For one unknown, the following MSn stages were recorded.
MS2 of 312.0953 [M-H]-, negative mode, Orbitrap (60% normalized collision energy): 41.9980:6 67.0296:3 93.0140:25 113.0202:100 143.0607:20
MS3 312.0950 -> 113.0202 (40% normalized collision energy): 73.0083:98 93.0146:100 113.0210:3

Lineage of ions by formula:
C17H12F2N3O- -(C11H9N3O)-> C6H3F2-
{"formula": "C17H13F2N3O", "smiles": "O=C(NCc1ccc(-n2ccnc2)cc1)c1ccc(F)c(F)c1", "name": "3,4-DIFLUORO-N-{[4-(1H-IMIDAZOL-1-YL)PHENYL]METHYL}BENZAMIDE"}
